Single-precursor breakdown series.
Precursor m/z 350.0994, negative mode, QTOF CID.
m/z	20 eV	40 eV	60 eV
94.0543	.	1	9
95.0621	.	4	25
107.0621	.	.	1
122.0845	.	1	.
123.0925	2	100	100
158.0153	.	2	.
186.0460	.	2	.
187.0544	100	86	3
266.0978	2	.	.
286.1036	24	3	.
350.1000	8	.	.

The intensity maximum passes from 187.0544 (C7H11N2O2S-) at low energy to 123.0925 (C7H11N2-) at high energy.
Precursor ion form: [M-H]-. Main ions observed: 286.1036 C12H17FN3O2S-, 187.0544 C7H11N2O2S-, 123.0925 C7H11N2-. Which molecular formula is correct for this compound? C13H19F2N3O4S. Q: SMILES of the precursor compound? CCn1nc(C)c(S(=O)(=O)N2CCC(C(=O)O)C(F)(F)C2)c1C. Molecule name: 1-[(1-ethyl-3,5-dimethyl-1H-pyrazol-4-yl)sulfonyl]-3,3-difluoropiperidine-4-carboxylic acid.
